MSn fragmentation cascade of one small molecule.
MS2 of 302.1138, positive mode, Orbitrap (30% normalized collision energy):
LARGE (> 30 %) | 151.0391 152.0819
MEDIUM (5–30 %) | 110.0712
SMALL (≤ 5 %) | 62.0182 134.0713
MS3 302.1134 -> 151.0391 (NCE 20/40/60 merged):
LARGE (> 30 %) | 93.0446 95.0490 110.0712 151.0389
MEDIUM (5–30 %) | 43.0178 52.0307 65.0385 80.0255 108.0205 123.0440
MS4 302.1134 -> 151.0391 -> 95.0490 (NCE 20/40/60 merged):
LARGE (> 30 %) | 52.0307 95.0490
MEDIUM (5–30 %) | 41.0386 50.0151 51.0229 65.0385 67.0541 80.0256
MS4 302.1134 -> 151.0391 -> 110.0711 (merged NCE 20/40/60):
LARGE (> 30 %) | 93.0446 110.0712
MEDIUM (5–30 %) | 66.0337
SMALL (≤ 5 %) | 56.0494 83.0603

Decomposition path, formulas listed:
C15H16N3O4+ -(C7H9N3O)-> C8H7O3+ -(C2O2)-> C6H7O+
Q: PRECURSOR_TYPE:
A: [M+H]+
Q: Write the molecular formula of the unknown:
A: C15H15N3O4
Q: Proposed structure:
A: COc1ccc(Oc2ncccc2NC(C)=O)c(C(N)=O)c1
